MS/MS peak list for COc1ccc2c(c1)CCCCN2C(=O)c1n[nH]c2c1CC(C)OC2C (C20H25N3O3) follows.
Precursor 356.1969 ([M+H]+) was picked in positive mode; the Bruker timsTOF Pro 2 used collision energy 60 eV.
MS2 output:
Peak m/z: 67.018 77.039 80.049 135.056 136.076 162.092 178.123 179.082
Rel. Int.: 17 10 5 100 12 9 3 18
Collision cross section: 180.5
